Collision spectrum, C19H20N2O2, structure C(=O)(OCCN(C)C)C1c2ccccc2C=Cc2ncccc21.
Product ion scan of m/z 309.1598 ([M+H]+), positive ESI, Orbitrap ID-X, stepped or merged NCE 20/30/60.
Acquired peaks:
**strong (above 30% of base peak)** 72.0805
**medium (5-30%)** 309.1600,194.0966,192.0809
**weak (below 5%)** 220.1123,220.0759,70.0649,44.0493
